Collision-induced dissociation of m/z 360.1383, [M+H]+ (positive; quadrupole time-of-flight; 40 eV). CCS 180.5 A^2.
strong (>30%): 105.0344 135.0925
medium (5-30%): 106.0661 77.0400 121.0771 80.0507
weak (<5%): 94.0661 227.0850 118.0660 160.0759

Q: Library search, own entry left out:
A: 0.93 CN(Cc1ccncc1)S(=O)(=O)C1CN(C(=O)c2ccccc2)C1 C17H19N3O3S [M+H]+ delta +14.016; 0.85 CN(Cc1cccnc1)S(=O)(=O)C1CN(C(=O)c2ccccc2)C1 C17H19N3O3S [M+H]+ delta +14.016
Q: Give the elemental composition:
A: C18H21N3O3S
Q: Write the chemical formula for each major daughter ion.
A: 135.0925 C8H11N2+; 121.0771 C7H9N2+; 106.0661 C7H8N+; 105.0344 C7H5O+; 94.0661 C6H8N+; 80.0507 C5H6N+; 77.0400 C6H5+
Q: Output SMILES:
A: CC(c1ccncc1)N(C)S(=O)(=O)C1CN(C(=O)c2ccccc2)C1
